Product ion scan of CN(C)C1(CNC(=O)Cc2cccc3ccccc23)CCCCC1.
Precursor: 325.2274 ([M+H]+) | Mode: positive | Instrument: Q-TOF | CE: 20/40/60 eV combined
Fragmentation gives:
> 30 %: 95.086 [C7H11+] / 112.112 [C7H14N+] / 141.070 [C11H9+] / 280.170 [C19H22NO+] / 325.228 [C21H29N2O+]
5–30 %: 67.054 [C5H7+] / 115.055 / 186.092 [C12H12NO+]
≤ 5 %: 93.070 [C7H9+] / 153.070 [C12H9+] / 170.097 [C12H12N+]
